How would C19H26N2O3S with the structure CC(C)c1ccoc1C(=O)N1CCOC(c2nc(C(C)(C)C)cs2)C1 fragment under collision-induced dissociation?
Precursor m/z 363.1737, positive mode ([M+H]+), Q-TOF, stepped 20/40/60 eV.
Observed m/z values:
m/e,Rel. Int.,Annotation
77.0383,51,C6H5+
79.0539,74,C6H7+
81.0695,78,C6H9+
91.0542,128,C7H7+
109.0286,126,
109.0651,103,C7H9O+
119.0494,56,C8H7O+
136.0759,100,C8H10NO+
137.0600,509,C8H9O2+
142.0686,36,C7H12NS+
154.0689,44,C8H12NS+
168.0846,59,C9H14NS+
180.1015,106,C10H14NO2+
181.0961,28,
182.0639,27,C9H12NOS+
222.1126,49,C12H16NO3+
253.1006,29,C12H17N2O2S+
276.1421,74,
292.1369,139,
363.1743,999,C19H27N2O3S+
CCS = 181.8
